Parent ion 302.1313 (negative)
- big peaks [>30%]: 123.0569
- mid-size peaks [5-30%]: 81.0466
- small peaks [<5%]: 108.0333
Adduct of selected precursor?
[M-H]-
Formula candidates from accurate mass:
C16H18FN3O2 (+0.9 ppm), C15H23ClFNO2 (-5.1 ppm), C9H23F2N5S2 (+7.5 ppm), C10H23ClFN3O4 (+8.1 ppm); 28 CHNOPSFCl formulas within 10 ppm
Anyone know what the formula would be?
C16H18FN3O2
The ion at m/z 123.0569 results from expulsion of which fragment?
C10H10FNO
Functional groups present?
amide; benzene ring; pyrimidine; aryl fluoride
Structure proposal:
Cc1ccc(F)cc1NC(=O)CCn1cnc(C)c(C)c1=O
Instrument:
Bruker timsTOF Pro 2
Energy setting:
60 eV
CCS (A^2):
174.1
